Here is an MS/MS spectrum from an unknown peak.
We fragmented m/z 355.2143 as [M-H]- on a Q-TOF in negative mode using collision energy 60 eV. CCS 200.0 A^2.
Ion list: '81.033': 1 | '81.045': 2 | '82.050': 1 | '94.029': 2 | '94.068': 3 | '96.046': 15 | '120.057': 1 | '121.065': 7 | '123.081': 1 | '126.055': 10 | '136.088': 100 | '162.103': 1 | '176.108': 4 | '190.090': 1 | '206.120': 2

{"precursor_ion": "C20H27N4O2-", "formula": "C20H28N4O2", "smiles": "CCc1nc(C)cc(N2CCC3(NC(=O)C4C5COCC54)CCCC23)n1"}
